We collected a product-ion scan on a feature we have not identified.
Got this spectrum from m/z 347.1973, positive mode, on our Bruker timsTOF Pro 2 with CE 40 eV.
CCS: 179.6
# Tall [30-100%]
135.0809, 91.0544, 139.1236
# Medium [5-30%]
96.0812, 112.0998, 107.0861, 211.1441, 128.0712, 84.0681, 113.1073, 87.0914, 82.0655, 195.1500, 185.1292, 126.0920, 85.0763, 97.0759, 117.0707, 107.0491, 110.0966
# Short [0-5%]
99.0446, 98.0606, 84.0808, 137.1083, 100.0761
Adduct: [M+H]+
Formula: C19H26N2O4
Smiles: Cc1ccccc1OC(C)C(=O)N1CCN(C(C(=O)O)C2CC2)CC1
